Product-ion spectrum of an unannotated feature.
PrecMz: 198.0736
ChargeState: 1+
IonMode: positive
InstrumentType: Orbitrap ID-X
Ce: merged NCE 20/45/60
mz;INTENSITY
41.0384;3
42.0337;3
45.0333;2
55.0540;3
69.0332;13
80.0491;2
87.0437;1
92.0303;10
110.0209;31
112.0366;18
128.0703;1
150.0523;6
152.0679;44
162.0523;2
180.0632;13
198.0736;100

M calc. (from [M+H]+): 198.0736 - 1.0073 = 197.0663 Da
Mass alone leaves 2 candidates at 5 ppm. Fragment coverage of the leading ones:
C7H10F3NO2 -0.2 ppm, 97%
C5H15N3OS2 +3.4 ppm, 7%
The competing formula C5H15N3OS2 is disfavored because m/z 152.0679, explained by C7H10F3NO2 as C6H9F3N+, is not a subformula ion of it.
In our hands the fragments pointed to C7H10F3NO2: -0.2 ppm, RDBE 2.
Sub-formulas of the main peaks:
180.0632 C7H9F3NO+, loss of water (H2O)
152.0679 C6H9F3N+, loss of formic acid (or H2O + CO) (CH2O2)
150.0523 C6H7F3N+, loss of CH4O2
112.0366 C3H5F3N+, loss of C4H6O2
110.0209 C3H3F3N+, loss of C4H8O2
92.0303 C3H4F2N+, loss of C4H7FO2
69.0332 C4H5O+, loss of C3H6F3NO
Annotation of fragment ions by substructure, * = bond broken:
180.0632 *C(=O)C1CCN(CC(F)(F)F)C1
152.0679 *C1CCN(CC(F)(F)F)C1
150.0523 *C1CCN(CC(F)(F)F)C1
Solution: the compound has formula C7H10F3NO2 and SMILES O=C(O)C1CCN(CC(F)(F)F)C1.
